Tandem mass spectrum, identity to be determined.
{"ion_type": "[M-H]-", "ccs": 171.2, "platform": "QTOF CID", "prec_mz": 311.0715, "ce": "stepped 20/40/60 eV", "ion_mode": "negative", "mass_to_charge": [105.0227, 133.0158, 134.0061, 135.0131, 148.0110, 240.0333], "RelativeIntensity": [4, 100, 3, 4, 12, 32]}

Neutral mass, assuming [M-H]-: 311.0715 + 1.0073 = 312.0788 Da.
formula_candidates=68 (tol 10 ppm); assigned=C14H12N6OS; error=-1.8 ppm; rdbe=12
Proposed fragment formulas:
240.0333 C11H6N5S-, loss of C3H5NO
148.0110 C7H4N2S-, loss of C7H7N4O
134.0061 C7H4NS-, loss of C7H7N5O
133.0158 C5HN4O-, loss of C9H10N2S
Answer: C14H12N6OS, CCN(C(=O)Cn1cnc(C#N)n1)c1nc2ccccc2s1
